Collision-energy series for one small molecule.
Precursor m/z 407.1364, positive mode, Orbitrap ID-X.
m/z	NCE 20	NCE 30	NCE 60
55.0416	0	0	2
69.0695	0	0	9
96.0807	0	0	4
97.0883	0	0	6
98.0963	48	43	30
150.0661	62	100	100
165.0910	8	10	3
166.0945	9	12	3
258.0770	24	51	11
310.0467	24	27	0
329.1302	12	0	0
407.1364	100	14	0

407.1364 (C16H22F3N4O3S+) rules the low-energy spectrum, and 150.0661 (C7H8N3O+) rules the high-energy one.
{"adduct": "[M+H]+", "fragments": "258.0770 C9H15F3NO2S+, 150.0661 C7H8N3O+, 98.0963 C6H12N+", "formula": "C16H21F3N4O3S", "smiles": "Cc1cn2nc(OCC3CCN(S(=O)(=O)CCC(F)(F)F)CC3)ccc2n1"}
